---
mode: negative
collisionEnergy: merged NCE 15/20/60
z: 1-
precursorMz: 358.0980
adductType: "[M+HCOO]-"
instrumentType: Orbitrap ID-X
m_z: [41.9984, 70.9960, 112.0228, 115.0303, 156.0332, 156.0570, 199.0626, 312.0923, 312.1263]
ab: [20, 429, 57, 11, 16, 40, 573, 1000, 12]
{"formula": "C15H15N5OS", "smiles": "Cc1nc(-c2cccc(NC(=O)c3sc(C)nc3C)c2)n[nH]1"}
